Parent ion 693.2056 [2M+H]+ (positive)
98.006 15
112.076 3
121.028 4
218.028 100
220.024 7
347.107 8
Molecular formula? C17H18N2O4S. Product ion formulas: 218.028 C11H8NO2S+, 121.028 C7H5O2+, 98.006 C4H4NS+. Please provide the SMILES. CC1(C(=O)O)CCN(C(=O)c2cccc(OCc3cscn3)c2)C1. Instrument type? Bruker timsTOF Pro 2. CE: 60 eV. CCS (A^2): 246.5.
